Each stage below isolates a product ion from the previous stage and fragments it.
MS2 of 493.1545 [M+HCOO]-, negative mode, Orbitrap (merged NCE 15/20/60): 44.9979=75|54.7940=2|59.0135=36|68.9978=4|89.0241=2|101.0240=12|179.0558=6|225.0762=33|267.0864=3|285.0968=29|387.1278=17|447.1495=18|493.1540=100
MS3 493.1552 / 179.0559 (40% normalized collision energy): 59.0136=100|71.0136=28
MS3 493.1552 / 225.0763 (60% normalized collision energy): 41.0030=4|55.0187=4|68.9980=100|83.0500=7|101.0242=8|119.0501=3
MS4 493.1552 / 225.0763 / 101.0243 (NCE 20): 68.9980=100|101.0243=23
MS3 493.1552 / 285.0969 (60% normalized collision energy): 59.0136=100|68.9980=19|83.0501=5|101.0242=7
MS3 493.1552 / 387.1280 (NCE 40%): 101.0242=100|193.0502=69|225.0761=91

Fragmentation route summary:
C20H29O14-, minus C14H18O8 gives C6H11O6-
C20H29O14-, minus C9H16O9 gives C11H13O5-, minus C7H8O2 gives C4H5O3-
C20H29O14-, minus C7H12O7 gives C13H17O7-
C20H29O14-, minus C3H6O4 gives C17H23O10-
1. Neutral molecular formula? C19H28O12
2. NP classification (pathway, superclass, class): Terpenoids > Monoterpenoids > Iridoids monoterpenoids
3. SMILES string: COC(=O)C1=COC(OC2OC(CO)C(O)C(O)C2O)C2C1C(O)CC2(C)OC(C)=O
4. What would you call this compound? 8-O-Acetyl shanzhiside methyl ester
